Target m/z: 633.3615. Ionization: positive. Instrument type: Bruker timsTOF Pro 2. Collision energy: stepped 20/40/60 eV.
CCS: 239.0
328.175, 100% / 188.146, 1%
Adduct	[2M+Na]+
Formula	C15H23N5O2
Fragments	328.175 C15H23N5NaO2+
Groups	amide, urea, piperidine, pyrazole
Smiles	Cc1cc(C2CCCN(C(=O)CN3CCCNC3=O)C2)[nH]n1
Name	1-{2-[3-(3-methyl-1H-pyrazol-5-yl)piperidin-1-yl]-2-oxoethyl}-1,3-diazinan-2-one
